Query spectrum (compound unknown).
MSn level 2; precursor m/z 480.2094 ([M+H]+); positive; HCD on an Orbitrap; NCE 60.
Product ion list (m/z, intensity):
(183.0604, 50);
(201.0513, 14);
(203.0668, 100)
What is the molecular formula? C27H27F2N3O3
SMILES: COC(=O)c1ccccc1NC(=O)CN1CCN(C(c2ccc(F)cc2)c2ccc(F)cc2)CC1
